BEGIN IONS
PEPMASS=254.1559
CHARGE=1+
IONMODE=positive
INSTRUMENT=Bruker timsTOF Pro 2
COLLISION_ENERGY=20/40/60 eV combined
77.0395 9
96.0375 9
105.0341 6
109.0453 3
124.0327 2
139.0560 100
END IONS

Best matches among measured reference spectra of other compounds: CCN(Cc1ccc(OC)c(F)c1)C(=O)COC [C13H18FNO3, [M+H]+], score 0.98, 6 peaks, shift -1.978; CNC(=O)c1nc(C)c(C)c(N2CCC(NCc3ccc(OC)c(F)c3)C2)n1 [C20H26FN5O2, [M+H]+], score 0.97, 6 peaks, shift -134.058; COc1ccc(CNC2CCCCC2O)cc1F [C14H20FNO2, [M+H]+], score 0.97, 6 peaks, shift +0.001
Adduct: [M+H]+
Formulas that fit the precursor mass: C11H21F2NO3 (-1.3 ppm), C14H20FNO2 (+3.2 ppm), C9H21ClFN5 (+6.6 ppm), C7H17F2N7O (+9.3 ppm); 7 CHNOPSFCl formulas within 10 ppm
State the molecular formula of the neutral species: C14H20FNO2
Calculated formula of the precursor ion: C14H21FNO2+
double_bond_equivalents: 5
Structure, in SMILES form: COc1ccc(CNC(C)C2CCCO2)cc1F
